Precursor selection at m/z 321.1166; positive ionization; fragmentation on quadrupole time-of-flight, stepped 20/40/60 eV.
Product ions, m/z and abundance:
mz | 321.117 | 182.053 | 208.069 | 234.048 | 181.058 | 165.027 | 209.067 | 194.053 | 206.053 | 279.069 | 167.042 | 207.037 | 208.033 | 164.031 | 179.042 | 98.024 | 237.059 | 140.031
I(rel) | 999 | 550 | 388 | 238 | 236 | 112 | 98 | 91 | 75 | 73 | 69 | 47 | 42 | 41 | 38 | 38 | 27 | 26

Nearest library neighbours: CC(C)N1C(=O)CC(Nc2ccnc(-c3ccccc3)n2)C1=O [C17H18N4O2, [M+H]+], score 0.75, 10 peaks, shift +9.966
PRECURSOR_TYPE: [M+H]+
Which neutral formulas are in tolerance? C14H21FO5S (-0.2 ppm), C15H14F2N4O2 (+2.6 ppm), C14H18F2O6 (+6.8 ppm), C18H21FS2 (+7.7 ppm); 60 CHNOPSFCl formulas within 10 ppm
Formula: C15H14F2N4O2
Which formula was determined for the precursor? C15H15F2N4O2+
Annotate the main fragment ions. 234.048 C11H6F2N3O+, 208.069 C10H8F2N3+, 194.053 C9H6F2N3+, 182.053 C8H6F2N3+, 165.027 C8H3F2N2+
Unsaturation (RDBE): 10
In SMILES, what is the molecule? CC(C)N1C(=O)CC(Nc2ncnc3cc(F)c(F)cc23)C1=O
